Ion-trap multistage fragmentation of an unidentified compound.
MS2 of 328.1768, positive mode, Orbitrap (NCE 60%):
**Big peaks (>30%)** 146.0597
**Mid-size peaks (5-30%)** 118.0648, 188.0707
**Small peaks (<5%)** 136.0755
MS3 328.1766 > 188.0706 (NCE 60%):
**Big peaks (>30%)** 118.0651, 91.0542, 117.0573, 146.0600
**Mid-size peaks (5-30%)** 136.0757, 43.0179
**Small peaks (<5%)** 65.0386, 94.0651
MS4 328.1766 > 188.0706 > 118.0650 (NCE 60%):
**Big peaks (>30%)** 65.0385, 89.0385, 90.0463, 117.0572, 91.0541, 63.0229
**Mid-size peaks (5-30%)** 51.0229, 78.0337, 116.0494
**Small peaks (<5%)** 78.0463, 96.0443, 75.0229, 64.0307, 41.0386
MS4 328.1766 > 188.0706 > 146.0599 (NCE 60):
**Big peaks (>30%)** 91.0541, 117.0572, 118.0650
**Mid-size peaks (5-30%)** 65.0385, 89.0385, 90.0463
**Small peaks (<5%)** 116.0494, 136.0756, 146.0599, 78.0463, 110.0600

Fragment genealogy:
C17H22N5O2+ -(C6H12N4)-> C11H10NO2+ -(C3H2O2)-> C8H8N+
C17H22N5O2+ -(C6H12N4)-> C11H10NO2+ -(C2H2O)-> C9H8NO+
Which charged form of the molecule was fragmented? [M+H]+
Which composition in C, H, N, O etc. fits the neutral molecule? C17H21N5O2
Tentative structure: CCc1nc(C(C)NC(=O)c2ccc3c(c2)CCN3C(C)=O)n[nH]1
